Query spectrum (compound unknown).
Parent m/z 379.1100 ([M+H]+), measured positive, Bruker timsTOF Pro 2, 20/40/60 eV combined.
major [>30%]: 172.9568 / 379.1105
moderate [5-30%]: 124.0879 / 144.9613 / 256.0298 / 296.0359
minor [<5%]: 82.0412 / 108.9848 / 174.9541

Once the [M+H]+ adduct is accounted for, M = 379.1100 - 1.0073 = 378.1027 Da.
Elemental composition C18H20Cl2N4O (+3.5 ppm, RDBE 10), picked from 155 formulas within 10 ppm.
Consistent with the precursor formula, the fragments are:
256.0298 C12H12Cl2NO+, loss of C6H9N3
172.9568 C7H3Cl2O+, loss of C11H18N4
144.9613 C6H3Cl2+, loss of C12H18N4O
124.0879 C6H10N3+, loss of C12H11Cl2NO
Cleavage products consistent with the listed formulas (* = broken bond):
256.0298 *C1CCCCN1C(=O)c1cc(Cl)ccc1Cl
172.9568 *C(=O)c1cc(Cl)ccc1Cl
144.9613 *c1cc(Cl)ccc1Cl
124.0879 *c1nnc2n1CCCC2
Pretty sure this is O=C(c1cc(Cl)ccc1Cl)N1CCCCC1c1nnc2n1CCCC2 - formula checks out as C18H20Cl2N4O.
